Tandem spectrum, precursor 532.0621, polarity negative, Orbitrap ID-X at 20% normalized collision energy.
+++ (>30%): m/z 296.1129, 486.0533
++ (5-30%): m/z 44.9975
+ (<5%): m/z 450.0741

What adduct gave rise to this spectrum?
[M+HCOO]-
Molecular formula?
C22H19Cl2N5O2S
Report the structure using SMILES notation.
COc1ccc(C(=O)NCCc2nnc3ccc(SCc4ccc(Cl)cc4Cl)nn23)cc1
